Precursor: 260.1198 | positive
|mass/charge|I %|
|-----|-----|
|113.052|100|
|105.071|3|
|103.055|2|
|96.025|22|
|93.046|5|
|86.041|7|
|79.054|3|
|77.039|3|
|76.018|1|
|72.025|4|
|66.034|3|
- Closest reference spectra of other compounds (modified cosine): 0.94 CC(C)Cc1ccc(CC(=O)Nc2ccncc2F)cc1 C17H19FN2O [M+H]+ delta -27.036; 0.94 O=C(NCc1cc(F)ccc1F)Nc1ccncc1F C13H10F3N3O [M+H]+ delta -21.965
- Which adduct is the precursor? [M+H]+
- what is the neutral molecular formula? C14H14FN3O
- MS2 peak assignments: 113.052 C5H6FN2+, 96.025 C5H3FN+
- Unsaturation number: 9
- Annotation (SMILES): CC(NC(=O)Nc1ccncc1F)c1ccccc1
- Instrument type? Bruker timsTOF Pro 2
- Which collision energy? 60 eV
- Collision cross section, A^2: 160.0
